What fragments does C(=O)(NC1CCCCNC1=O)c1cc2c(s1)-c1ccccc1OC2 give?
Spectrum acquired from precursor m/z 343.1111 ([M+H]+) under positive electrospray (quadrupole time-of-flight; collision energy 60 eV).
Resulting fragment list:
143.050:999 115.055:529 187.022:495 215.017:153 155.050:63 189.020:39 127.055:23 84.081:22
CCS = 181.8
